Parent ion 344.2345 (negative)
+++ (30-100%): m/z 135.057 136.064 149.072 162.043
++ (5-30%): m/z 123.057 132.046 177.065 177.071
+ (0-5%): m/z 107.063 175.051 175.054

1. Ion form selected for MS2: [M-H]-
2. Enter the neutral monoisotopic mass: 345.2416
3. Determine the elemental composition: C20H31N3O2
4. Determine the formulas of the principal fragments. 149.072 C8H9N2O-, 136.064 C7H8N2O-, 135.057 C7H7N2O-
5. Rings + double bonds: 7
6. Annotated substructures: amide; pyrrolidine; pyrimidine
7. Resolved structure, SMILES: C1CCN(C(=O)CCc2c(C)nc(C)[nH]c2=O)C1CC1CCCCC1
8. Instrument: Bruker timsTOF Pro 2
9. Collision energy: 60 eV
10. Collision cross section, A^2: 185.8
